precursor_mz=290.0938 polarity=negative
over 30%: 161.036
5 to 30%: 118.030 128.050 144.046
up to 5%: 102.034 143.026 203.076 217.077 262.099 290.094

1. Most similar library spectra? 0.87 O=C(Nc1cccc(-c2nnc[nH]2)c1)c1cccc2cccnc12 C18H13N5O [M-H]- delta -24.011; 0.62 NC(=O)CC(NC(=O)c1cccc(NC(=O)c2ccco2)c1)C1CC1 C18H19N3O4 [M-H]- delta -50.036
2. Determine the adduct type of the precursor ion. [M-H]-
3. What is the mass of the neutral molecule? 291.1008
4. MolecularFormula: C17H13N3O2
5. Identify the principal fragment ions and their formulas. 161.036 C8H5N2O2-, 143.026 C8H3N2O-, 128.050 C9H6N-, 118.030 C7H4NO-, 102.034 C7H4N-
6. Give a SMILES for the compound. NC(=O)c1cccc(NC(=O)c2nccc3ccccc23)c1
7. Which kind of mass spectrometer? Bruker timsTOF Pro 2
8. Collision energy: 40 eV
9. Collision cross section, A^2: 173.5
